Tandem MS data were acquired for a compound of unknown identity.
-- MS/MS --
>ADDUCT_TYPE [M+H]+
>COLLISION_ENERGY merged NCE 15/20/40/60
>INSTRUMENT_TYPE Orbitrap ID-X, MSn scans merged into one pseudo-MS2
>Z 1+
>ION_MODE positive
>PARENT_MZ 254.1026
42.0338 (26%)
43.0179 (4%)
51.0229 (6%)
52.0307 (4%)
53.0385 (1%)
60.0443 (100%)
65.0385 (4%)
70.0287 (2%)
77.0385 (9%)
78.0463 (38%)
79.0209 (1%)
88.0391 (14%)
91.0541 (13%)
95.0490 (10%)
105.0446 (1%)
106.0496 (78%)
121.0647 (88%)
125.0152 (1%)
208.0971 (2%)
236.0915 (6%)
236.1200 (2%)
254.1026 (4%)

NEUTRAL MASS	253.0950
PRECURSOR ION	C12H16NO5+
FRAGMENTS	121.0647 C8H9O+, 106.0496 C3H8NO3+, 78.0463 C6H6+, 60.0443 C2H6NO+, 42.0338 C2H4N+
DIAGNOSTIC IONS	121.0647 = methoxybenzyl; 91.0541 = benzyl/tropylium; 77.0385 = phenyl
FORMULA	C12H15NO5
RDBE	6
GROUPS	carboxylic acid; amide; alcohol; methoxy; benzene ring
SMILES	COc1ccc(CC(=O)NC(CO)C(=O)O)cc1
